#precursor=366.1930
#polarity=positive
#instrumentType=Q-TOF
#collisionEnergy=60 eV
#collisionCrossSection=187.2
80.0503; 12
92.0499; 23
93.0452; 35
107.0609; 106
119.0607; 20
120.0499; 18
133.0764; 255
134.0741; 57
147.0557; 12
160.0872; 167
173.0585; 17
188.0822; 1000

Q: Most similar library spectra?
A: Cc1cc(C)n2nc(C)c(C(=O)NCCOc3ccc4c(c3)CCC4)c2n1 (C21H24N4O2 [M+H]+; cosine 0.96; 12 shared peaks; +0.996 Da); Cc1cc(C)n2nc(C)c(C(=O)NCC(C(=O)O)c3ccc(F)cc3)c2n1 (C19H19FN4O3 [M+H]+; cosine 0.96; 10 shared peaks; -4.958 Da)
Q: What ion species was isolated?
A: [M+H]+
Q: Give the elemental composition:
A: C20H23N5O2
Q: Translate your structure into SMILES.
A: c1(C)cc(C)n2nc(C)c(C(=O)N3CCC(Oc4ccccn4)CC3)c2n1
